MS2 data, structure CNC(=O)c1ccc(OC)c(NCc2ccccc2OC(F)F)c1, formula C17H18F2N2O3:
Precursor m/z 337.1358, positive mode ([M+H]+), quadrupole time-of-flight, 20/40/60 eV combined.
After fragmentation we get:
{"mass": [297.1236, 109.0451, 211.0880, 191.0821, 107.0493, 157.0463, 280.1147, 134.0605, 77.0388, 337.1355, 136.0761, 266.0814, 160.0397, 240.1021, 79.0542, 108.0482], "h": [100, 55, 38, 37, 34, 23, 15, 12, 10, 8, 8, 8, 8, 7, 7, 7]}
